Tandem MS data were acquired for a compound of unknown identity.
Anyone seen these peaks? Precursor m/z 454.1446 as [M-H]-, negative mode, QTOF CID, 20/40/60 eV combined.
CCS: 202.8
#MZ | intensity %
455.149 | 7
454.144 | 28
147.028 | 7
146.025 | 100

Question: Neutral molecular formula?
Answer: C23H25N3O5S
Question: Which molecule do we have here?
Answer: 4-(1,3-dioxo-2,3-dihydro-1H-isoindol-2-yl)-N-[4-(piperidine-1-sulfonyl)phenyl]butanamide
Question: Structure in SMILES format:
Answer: O=C(CCCN1C(=O)c2ccccc2C1=O)Nc1ccc(S(=O)(=O)N2CCCCC2)cc1
